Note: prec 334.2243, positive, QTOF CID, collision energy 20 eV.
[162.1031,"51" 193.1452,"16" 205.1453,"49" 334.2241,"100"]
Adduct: [M+H]+
Candidate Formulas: C17H27N5O2 (+1.6 ppm), C14H28FN5O3 (-1.8 ppm), C16H32ClN3O2 (-3.8 ppm), C12H27F4N5O (+5.6 ppm), C15H26F3N5 (+9.0 ppm); 13 CHNOPSFCl formulas within 10 ppm
Formula: C17H27N5O2
Fragments: 205.1453 C11H17N4+, 193.1452 C10H17N4+, 162.1031 C9H12N3+
Rdbe: 7
Groups: amide; tertiary amine; piperidine; morpholine
Smiles: CN(CCC(=O)N1CCOCC1)C1CCCN(c2cccnn2)C1
Name: 3-{methyl[1-(pyridazin-3-yl)piperidin-3-yl]amino}-1-(morpholin-4-yl)propan-1-one
